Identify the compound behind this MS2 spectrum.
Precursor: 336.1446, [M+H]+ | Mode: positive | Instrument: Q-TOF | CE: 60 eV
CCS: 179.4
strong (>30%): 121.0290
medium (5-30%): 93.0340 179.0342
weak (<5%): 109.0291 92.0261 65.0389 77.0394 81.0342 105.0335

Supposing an [M+H]+ ion, M works out to 336.1446 - 1.0073 = 335.1373 Da.
Accurate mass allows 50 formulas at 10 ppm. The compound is C17H21NO6 (+1.3 ppm, 8 rings plus double bonds).
Annotated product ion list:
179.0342 C9H7O4+, loss of C8H15NO2
121.0290 C7H5O2+, loss of C10H17NO4
109.0291 C6H5O2+, loss of C11H17NO4
93.0340 C6H5O+, loss of C11H17NO5
92.0261 C6H4O+, loss of C11H18NO5
65.0389 C5H5+, loss of C12H17NO6
The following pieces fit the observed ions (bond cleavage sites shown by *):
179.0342 *C(=O)c1ccc(OCC(=O)O)cc1
121.0290 *Oc1ccc(C(*)=O)cc1
93.0340 *Oc1ccc(*)cc1
92.0261 *Oc1ccc(*)cc1
Hence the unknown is O=C(O)COc1ccc(C(=O)N2CCOCC2C2CCCO2)cc1, corresponding to C17H21NO6.
